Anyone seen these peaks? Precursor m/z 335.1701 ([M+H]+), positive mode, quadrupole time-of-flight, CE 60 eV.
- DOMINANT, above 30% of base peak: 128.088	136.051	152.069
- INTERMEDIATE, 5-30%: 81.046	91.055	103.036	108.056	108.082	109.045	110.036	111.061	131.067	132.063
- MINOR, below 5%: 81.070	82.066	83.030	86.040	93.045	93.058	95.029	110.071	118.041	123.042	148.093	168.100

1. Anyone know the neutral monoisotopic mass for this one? 334.1617
2. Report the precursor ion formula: C14H22F3N4O2+
3. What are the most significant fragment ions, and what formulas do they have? 152.069 C6H9F3N+; 132.063 C6H8F2N+; 131.067 C7H9F2+; 128.088 C7H11FN+; 111.061 C7H8F+; 108.056 C5H6N3+; 103.036 C5H5F2+; 81.070 C6H9+
4. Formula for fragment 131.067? C7H9F2+
5. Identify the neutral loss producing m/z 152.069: C8H13N3O2
6. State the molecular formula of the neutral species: C14H21F3N4O2
7. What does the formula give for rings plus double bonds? 5
8. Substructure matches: methoxy, urea, pyrrolidine, pyrazole, trifluoromethyl
9. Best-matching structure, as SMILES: C1(C)(C)C(C(F)(F)F)CCN1C(=O)Nc1ccn(CCOC)n1
